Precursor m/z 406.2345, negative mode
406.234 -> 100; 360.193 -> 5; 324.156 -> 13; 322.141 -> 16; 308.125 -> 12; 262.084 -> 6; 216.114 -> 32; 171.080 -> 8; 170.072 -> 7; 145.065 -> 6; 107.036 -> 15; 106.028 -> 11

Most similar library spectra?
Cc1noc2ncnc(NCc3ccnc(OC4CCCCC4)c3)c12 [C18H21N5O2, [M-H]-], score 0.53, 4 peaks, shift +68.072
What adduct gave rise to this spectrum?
[M-H]-
Molecular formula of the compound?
C22H29N7O
Peak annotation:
324.156 C16H18N7O-, 322.141 C16H16N7O-, 308.125 C15H14N7O-
State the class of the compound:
Organoheterocyclic compounds > Oxazinanes > Morpholines
Resolved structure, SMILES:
Cc1cc(N2CCOCC2)ccc1Nc1nc(NC2CCCCC2)c2[nH]cnc2n1
Which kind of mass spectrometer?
Orbitrap ID-X, MSn scans merged into one pseudo-MS2
Which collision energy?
merged NCE 20/40/60
